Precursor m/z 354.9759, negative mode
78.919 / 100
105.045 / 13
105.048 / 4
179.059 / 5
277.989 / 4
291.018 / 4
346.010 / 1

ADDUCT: [M-H]-
FORMULA: C13H13BrN2O3S
FRAGMENTS: 105.045 C6H5N2-, 78.919 Br-
DIAGNOSTIC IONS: 78.919 = bromide
SMILES: COc1ccc(Br)cc1S(=O)(=O)Nc1ncccc1C
NAME: 5-bromo-2-methoxy-N-(3-methylpyridin-2-yl)benzene-1-sulfonamide
INSTRUMENT: Bruker timsTOF Pro 2
COLLISION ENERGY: 40 eV
CCS: 166.8
